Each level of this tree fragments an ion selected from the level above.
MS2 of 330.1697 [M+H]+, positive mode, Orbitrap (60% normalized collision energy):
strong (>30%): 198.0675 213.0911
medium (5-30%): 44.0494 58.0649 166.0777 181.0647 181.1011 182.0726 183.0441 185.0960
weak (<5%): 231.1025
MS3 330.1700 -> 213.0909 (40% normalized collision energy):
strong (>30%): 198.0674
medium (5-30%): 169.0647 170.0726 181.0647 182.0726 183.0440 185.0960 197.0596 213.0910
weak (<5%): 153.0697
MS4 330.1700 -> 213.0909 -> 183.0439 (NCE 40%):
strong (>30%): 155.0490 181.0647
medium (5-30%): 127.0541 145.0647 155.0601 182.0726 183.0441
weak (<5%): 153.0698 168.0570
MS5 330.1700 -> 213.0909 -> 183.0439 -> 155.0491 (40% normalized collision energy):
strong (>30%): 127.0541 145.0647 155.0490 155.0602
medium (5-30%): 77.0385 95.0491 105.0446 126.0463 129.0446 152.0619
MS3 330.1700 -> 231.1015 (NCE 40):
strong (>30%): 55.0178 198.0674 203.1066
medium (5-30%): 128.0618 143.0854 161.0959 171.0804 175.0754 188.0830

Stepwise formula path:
C19H24NO4+ -(C5H11NO2)-> C14H13O2+ -(C2H6)-> C12H7O2+ -(CO)-> C11H7O+
C19H24NO4+ -(C5H9NO)-> C14H15O3+
Q: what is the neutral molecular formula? C19H23NO4. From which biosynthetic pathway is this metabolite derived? Alkaloids; Tyrosine alkaloids; Amarylidaceae alkaloids. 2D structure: C1=CC(OC(C)=O)CC2Oc3c(OC)ccc4c3C12CCN(C)C4. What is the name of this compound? O-Acetylgalanthamine. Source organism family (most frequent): Amaryllidaceae.
